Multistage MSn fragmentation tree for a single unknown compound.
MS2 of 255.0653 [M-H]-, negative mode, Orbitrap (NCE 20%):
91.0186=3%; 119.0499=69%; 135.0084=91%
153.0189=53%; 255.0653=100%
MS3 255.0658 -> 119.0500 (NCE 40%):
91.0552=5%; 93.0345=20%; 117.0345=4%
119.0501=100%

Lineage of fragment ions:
C15H11O4- -(C7H4O3)-> C8H7O-
formula	C15H12O4
class	Flavans
smiles	O=C1CC(c2ccc(O)cc2)Oc2cc(O)ccc21
name	Liquiritigenin
